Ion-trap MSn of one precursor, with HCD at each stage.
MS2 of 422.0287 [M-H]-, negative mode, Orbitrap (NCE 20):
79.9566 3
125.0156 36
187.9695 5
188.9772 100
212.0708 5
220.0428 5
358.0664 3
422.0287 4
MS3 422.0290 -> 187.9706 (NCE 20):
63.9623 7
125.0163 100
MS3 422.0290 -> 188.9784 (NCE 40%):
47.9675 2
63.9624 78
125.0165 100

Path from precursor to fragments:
C19H17ClNO4S2- -(C12H12NO2S)-> C7H5ClO2S-
C19H17ClNO4S2- -(C12H11NO2S)-> C7H6ClO2S-
- What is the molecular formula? C19H18ClNO4S2
- Write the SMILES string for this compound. O=C(NCCc1cccs1)c1ccc(CS(=O)(=O)Cc2ccccc2Cl)o1
